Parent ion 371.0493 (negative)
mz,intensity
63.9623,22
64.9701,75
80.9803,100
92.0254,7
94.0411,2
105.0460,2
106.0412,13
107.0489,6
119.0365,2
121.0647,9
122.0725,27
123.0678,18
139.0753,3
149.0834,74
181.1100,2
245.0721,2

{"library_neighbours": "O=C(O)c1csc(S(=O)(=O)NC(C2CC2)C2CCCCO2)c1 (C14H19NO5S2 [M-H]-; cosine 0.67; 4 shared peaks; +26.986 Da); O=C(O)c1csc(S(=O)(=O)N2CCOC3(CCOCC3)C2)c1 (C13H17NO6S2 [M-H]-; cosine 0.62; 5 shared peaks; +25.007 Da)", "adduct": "[M-H]-", "neutral_mass": "372.0562", "candidate_formulas": "C13H16N4O5S2 (+1.0 ppm), C11H20Cl2F2O7 (+3.1 ppm), C21H10ClFN4 (-3.3 ppm); 87 CHNOPSFCl formulas within 5 ppm", "formula": "C13H16N4O5S2", "fragments": "149.0834 C7H9N4-; 122.0725 C6H8N3-; 80.9803 C4HS-; 64.9701 HO2S-; 63.9623 O2S-", "groups": "carboxylic acid; methoxy; sulfonamide; thiophene", "smiles": "S(=O)(=O)(c1cc(C(=O)O)cs1)N1CCc2c(nnn2CCOC)C1", "instrument": "Orbitrap ID-X", "collision_energy": "NCE 60"}
